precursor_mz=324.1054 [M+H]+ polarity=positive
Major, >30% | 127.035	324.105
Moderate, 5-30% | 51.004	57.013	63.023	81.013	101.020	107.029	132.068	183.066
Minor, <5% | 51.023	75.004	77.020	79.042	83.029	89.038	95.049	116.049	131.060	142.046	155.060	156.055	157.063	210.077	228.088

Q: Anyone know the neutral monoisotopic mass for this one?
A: 323.0983
Q: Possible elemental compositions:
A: C13H16F3NO5 (+0.2 ppm), C17H11F2N5 (-0.4 ppm), C8H17ClF3N5O3 (+2.9 ppm), C9H18N5O6P (-4.2 ppm); 28 CHNOPSFCl formulas within 5 ppm
Q: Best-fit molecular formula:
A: C17H11F2N5
Q: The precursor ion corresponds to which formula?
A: C17H12F2N5+
Q: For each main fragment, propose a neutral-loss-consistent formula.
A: 127.035 C7H5F2+, 107.029 C7H4F+, 89.038 C7H5+, 63.023 C5H3+
Q: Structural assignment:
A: Fc1cc(F)cc(Cc2nc3nccc(-c4ccccn4)n3n2)c1
Q: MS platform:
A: Orbitrap ID-X, MSn scans merged into one pseudo-MS2
Q: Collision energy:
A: NCE 20/40/60 merged
